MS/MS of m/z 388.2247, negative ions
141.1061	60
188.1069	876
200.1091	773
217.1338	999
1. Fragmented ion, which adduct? [M+HCOO]-
2. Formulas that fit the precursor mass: C11H31FN7O2P (+1.2 ppm), C20H29N3O2 (+1.5 ppm), C17H30FN3O3 (-1.8 ppm), C15H30ClN7 (+4.0 ppm); 21 CHNOPSFCl formulas within 10 ppm
3. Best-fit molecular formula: C20H29N3O2
4. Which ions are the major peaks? 217.1338 C13H17N2O-; 200.1091 C13H14NO-; 188.1069 C12H14NO-
5. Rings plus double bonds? 8
6. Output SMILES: N(CC1(c2ccccc2)CC1)C(=O)CCNC(=O)NC1CCCCC1
7. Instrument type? Bruker timsTOF Pro 2
8. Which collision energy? 40 eV
9. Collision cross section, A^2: 197.7
